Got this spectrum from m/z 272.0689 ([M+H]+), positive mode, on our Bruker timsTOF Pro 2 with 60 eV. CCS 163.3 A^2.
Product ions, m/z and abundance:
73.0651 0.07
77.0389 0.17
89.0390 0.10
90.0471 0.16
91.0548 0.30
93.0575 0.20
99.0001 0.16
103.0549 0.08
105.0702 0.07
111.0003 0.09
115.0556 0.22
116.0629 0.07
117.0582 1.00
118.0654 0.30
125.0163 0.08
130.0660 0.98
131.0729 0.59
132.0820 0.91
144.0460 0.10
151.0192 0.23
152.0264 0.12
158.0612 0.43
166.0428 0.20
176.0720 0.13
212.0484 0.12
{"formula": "C12H14ClNO4", "smiles": "COC(C)(C)C(=O)Nc1ccc(Cl)c(C(=O)O)c1"}
